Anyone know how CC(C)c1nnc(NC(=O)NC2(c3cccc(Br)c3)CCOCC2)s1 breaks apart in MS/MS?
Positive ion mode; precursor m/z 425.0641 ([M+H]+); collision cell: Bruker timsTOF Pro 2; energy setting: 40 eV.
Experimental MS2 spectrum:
102.038	3
127.033	3
129.037	3
130.078	5
142.079	3
144.060	100
168.965	6
170.039	16
182.982	3
187.065	6
208.996	3
239.006	3
CCS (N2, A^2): 194.8
